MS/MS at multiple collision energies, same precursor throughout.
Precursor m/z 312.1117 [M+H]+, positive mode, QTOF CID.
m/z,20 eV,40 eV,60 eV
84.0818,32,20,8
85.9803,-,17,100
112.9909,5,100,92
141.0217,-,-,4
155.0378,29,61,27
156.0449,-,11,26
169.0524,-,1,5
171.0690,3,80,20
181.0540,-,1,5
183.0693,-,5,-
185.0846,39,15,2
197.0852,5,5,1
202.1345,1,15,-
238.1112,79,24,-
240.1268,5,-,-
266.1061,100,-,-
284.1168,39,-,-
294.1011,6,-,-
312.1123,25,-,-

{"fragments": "284.1168 C13H19ClN3O2+; 266.1061 C13H17ClN3O+; 238.1112 C12H17ClN3+; 202.1345 C12H16N3+; 155.0378 C7H8ClN2+; 112.9909 C4H2ClN2+; 84.0818 C5H10N+", "formula": "C14H18ClN3O3", "smiles": "C(C)(C(=O)O)N(C(=O)c1nc(C(C)C)ncc1Cl)C1CC1", "name": "2-{1-[5-chloro-2-(propan-2-yl)pyrimidin-4-yl]-N-cyclopropylformamido}propanoic acid"}
